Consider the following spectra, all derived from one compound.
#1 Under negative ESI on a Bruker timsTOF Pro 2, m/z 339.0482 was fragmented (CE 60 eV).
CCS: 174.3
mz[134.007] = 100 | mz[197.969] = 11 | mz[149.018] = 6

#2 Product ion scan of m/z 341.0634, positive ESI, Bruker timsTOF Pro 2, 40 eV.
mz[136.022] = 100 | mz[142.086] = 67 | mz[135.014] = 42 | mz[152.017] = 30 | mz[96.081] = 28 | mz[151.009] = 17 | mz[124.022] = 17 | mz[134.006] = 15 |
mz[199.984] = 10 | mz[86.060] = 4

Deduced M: 340.0555 from 339.0482 as [M-H]-; 340.0561 from 341.0634 as [M+H]+.
FORMULA: C14H16N2O4S2
FRAGMENTS: from the [M+H]+ precursor, 142.086 C7H12NO2+, 136.022 C7H6NS+, 135.014 C7H5NS+, 134.006 C7H4NS+, 96.081 C6H10N+
SMILES: c1c(S(=O)(=O)N2CCC(C(=O)O)C2CC)cnc2ccsc12
NAME: 2-ethyl-1-{thieno[3,2-b]pyridine-6-sulfonyl}pyrrolidine-3-carboxylic acid
